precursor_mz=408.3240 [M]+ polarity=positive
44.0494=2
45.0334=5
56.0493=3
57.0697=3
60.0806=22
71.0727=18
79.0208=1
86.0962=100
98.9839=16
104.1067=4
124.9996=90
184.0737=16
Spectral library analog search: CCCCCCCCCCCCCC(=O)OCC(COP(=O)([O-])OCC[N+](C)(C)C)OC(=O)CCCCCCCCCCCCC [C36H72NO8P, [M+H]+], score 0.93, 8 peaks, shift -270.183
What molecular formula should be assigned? C21H47NO4P+
Determine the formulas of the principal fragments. 124.9996 C2H6O4P+; 86.0962 C5H12N+; 60.0806 C3H10N+
Which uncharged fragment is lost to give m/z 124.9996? C19H41N
Which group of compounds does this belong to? Quaternary ammonium salts
State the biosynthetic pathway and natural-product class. Fatty acids / Glycerophospholipids
Which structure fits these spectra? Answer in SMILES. CCCCCCCCCCCCCCCCOP(=O)(O)OCC[N+](C)(C)C
Which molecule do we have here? Miltefosine
Known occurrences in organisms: Xenorhabdus nematophila, Carica papaya
MS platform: Orbitrap ID-X
Which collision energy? NCE 60%
